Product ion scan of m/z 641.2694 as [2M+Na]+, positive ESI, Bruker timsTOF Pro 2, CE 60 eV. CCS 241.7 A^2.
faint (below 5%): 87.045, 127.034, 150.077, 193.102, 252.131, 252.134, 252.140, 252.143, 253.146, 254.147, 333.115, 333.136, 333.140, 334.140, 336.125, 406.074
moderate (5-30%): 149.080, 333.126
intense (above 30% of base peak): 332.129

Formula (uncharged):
C16H23NO3S
Q: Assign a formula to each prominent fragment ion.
332.129 C16H23NNaO3S+, 252.134 C15H19NNaO+
Structural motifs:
amide; sulfone; benzene ring; pyrrolidine
SMILES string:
CC(C(=O)N1CCCC1CCc1ccccc1)S(C)(=O)=O
Annotated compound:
2-methanesulfonyl-1-[2-(2-phenylethyl)pyrrolidin-1-yl]propan-1-one
